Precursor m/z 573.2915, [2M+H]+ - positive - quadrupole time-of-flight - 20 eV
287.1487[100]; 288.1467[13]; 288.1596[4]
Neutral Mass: 286.1430
Formula: C15H18N4O2
Precursor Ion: C30H37N8O4+
Fragments: 287.1487 C15H19N4O2+
